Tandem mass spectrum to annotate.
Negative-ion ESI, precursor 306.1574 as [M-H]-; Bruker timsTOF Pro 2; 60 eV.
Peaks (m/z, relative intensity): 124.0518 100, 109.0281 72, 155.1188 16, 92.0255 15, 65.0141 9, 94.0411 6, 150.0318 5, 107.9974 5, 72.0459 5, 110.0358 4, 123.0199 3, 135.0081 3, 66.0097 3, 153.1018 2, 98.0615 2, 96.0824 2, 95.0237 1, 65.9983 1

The [M-H]- assignment implies a neutral mass of 306.1574 + 1.0073 = 307.1647 Da.
Accurate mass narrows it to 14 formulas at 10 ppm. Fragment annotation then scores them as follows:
C14H21N5O3 +0.8 ppm, 100%
C9H22ClN9O +3.6 ppm, 94%
C12H18FN9 -7.3 ppm, 93%
C12H20F3N5O +8.7 ppm, 98%
Best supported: C14H21N5O3, mass error +0.8 ppm, RDBE 7.
Fragment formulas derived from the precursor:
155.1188 C8H15N2O-, loss of C6H5N3O2
124.0518 C5H6N3O-, loss of C9H14N2O2
94.0411 C4H4N3-, loss of C10H16N2O3
92.0255 C4H2N3-, loss of C10H18N2O3
65.0141 C3HN2-, loss of C11H19N3O3
We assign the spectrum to N-(2-methoxypyrimidin-4-yl)-4-[(methylcarbamoyl)methyl]piperidine-1-carboxamide, formula C14H21N5O3, SMILES CNC(=O)CC1CCN(C(=O)Nc2ccnc(OC)n2)CC1.
